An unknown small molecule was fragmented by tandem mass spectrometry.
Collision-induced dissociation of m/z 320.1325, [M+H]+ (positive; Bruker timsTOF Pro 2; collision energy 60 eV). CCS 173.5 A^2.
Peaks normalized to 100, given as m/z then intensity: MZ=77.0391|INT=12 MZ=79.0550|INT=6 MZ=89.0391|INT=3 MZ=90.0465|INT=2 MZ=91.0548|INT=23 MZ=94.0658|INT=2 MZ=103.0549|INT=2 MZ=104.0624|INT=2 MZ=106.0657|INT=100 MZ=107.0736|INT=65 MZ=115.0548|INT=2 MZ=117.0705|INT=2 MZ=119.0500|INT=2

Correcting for [M+H]+, the parent compound comes out at 320.1325 - 1.0073 = 319.1252 Da.
Formula: C17H21NO3S, +3.2 ppm, RDBE 8 (one of 40 candidates at 10 ppm).
My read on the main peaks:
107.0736 C7H9N+, loss of C10H13O3S
106.0657 C7H8N+, loss of C10H14O3S
91.0548 C7H7+, loss of C10H15NO3S; benzyl/tropylium
79.0550 C6H7+, loss of C11H15NO3S
77.0391 C6H5+, loss of C11H17NO3S; phenyl
Rough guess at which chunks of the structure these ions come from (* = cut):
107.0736 *Nc1ccccc1C
106.0657 *Nc1ccccc1C
91.0548 *c1ccccc1C
79.0550 *c1ccccc1*
Output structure COc1ccc(C(C)C)cc1S(=O)(=O)Nc1ccccc1C, formula C17H21NO3S.
